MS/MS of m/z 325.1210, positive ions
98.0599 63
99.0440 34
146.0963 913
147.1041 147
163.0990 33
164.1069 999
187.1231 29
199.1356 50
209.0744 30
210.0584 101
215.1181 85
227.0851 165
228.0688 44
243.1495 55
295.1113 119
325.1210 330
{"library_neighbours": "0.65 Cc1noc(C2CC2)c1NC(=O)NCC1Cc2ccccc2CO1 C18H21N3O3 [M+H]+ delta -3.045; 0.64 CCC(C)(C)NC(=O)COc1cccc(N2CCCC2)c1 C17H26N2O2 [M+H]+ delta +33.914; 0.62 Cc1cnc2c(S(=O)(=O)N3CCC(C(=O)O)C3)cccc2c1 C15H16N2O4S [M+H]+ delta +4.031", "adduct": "[M+H]+", "formula": "C15H20N2O4S", "fragments": "295.1113 C14H19N2O3S+; 228.0688 C10H14NO3S+; 227.0851 C10H15N2O2S+; 210.0584 C10H12NO2S+; 147.1041 C10H13N+; 146.0963 C10H12N+; 99.0440 C5H7O2+; 98.0599 C5H8NO+", "name": "3-methyl-N-[(1-methyl-1,2,3,4-tetrahydroquinolin-7-yl)sulfonyl]oxetane-3-carboxamide", "smiles": "C1OCC1(C)C(=O)NS(=O)(=O)c1ccc2c(c1)N(C)CCC2", "instrument": "Orbitrap ID-X", "collision_energy": "NCE 20%"}
